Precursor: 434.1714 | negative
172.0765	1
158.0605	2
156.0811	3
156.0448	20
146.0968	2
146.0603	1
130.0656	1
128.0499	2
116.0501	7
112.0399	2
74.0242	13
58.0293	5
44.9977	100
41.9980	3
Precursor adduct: [M+HCOO]-. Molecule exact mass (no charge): 389.1739. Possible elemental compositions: C23H23N3O3 (-1.9 ppm), C13H24ClF4N7 (+3.6 ppm), C14H30F2N3O3PS (+4.7 ppm), C20H24FN3O4 (-4.8 ppm); 47 CHNOPSFCl formulas within 5 ppm. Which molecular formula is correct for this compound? C23H23N3O3. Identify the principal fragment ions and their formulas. 156.0448 C10H6NO-, 116.0501 C8H6N-, 74.0242 C2H4NO2-, 58.0293 C2H4NO-, 41.9980 CNO-. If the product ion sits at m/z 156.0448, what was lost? C14H18N2O4. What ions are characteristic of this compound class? 41.9980 = cyanate. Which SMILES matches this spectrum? c12ccccc1N(C(=O)Cn1ccc3ccccc31)CC2CC1COCC(=O)N1. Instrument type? Orbitrap ID-X. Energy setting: NCE 60%.
